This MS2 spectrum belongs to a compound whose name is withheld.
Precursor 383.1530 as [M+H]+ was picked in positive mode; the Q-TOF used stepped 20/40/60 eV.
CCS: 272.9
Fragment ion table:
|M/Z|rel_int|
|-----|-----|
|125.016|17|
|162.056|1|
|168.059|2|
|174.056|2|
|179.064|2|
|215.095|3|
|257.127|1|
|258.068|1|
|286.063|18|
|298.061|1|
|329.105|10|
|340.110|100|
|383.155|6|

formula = C22H23ClN2O2
smiles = CN1CC(C(=O)N(Cc2ccccc2Cl)CC2CC2)c2ccccc2C1=O
